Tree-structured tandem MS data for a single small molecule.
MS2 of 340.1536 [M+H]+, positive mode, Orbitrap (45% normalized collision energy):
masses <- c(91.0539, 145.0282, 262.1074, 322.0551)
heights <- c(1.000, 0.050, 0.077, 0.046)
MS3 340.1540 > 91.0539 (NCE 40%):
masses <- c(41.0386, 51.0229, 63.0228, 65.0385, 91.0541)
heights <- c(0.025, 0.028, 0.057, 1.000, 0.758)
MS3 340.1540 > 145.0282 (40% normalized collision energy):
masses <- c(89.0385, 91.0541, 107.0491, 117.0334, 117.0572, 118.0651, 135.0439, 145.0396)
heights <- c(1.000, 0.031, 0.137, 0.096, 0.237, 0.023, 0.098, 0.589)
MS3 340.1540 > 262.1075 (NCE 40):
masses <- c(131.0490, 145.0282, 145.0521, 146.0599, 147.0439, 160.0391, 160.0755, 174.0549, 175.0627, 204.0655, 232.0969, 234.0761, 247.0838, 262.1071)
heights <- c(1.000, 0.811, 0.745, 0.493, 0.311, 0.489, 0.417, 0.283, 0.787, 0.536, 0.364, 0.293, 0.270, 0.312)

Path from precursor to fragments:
C20H22NO4+ -(C13H15NO4)-> C7H7+
C20H22NO4+ -(C11H17NO2)-> C9H5O2+
C20H22NO4+ -(C6H6)-> C14H16NO4+
{"formula": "C20H21NO4", "smiles": "CCOC(=O)COc1cccc2c1CCN(Cc1ccccc1)C2=O"}
